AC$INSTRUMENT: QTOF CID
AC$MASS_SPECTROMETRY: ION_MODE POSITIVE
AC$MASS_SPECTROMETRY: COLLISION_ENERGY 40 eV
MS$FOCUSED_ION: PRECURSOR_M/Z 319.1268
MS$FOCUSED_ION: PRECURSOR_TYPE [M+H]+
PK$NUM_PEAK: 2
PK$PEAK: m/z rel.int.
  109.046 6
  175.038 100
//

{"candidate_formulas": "C14H17F3N2O3 (+1.2 ppm), C10H24FN2O4PS (+5.3 ppm), C22H16F2 (-7.8 ppm), C12H16F6N2O (+8.9 ppm); 55 CHNOPSFCl formulas within 10 ppm", "formula": "C14H17F3N2O3", "fragments": "175.038 C8H6F3O+", "smiles": "CC1OCCN(Cc2ccc(OC(F)(F)F)cc2)C1C(N)=O", "name": "(2R,3S)-2-methyl-4-{[4-(trifluoromethoxy)phenyl]methyl}morpholine-3-carboxamide"}
